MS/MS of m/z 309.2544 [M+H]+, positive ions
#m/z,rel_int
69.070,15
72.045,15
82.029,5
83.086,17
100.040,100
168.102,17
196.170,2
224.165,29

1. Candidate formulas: C11H32N8S (+0.2 ppm), C15H33FN2O3 (-1.3 ppm), C18H32N2O2 (+2.4 ppm), C13H30F2N6 (-9.3 ppm); 6 CHNOPSFCl formulas within 10 ppm
2. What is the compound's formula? C18H32N2O2
3. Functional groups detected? amide
4. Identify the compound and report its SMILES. O=C(CCC(=O)NC1CCCC1)NCCCC1CCCCC1
5. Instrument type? Bruker timsTOF Pro 2
6. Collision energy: 40 eV
7. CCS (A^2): 193.6
